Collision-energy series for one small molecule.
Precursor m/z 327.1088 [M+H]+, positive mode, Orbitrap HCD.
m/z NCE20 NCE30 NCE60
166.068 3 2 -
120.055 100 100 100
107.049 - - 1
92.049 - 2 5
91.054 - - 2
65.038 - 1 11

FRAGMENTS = 120.055 C6H6N3+
FORMULA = C16H14N4O4
SMILES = O=C(NC(C(=O)O)n1nnc2ccccc21)OCc1ccccc1
